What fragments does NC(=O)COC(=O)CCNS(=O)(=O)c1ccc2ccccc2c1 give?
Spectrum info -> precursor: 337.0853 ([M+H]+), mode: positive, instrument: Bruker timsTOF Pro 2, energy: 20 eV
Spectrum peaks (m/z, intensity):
127.055	9	C10H7+
153.051	8
191.016	36	C10H7O2S+
220.044	100	C11H10NO2S+
262.053	12	C13H12NO3S+
320.058	15	C15H14NO5S+
321.087	16
